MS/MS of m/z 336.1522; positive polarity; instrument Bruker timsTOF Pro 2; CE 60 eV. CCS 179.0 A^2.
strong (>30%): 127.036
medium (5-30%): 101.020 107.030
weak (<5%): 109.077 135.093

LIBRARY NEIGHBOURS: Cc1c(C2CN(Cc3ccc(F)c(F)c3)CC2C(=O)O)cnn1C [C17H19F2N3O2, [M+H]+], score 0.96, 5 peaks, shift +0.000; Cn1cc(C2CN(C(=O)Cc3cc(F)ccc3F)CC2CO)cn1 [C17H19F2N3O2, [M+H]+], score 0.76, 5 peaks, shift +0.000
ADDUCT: [M+H]+
FORMULA: C17H19F2N3O2
GROUPS: carboxylic acid; tertiary amine; benzene ring; pyrrolidine; pyrazole; aryl fluoride
SMILES: Cc1c(C2CN(Cc3cc(F)cc(F)c3)CC2C(=O)O)cnn1C
